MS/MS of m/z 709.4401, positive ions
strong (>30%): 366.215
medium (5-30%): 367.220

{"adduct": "[2M+Na]+", "formula": "C20H29N3O2", "fragments": "366.215 C20H29N3NaO2+", "rdbe": "8", "instrument": "Bruker timsTOF Pro 2", "collision_energy": "60 eV", "ccs": "266.4"}
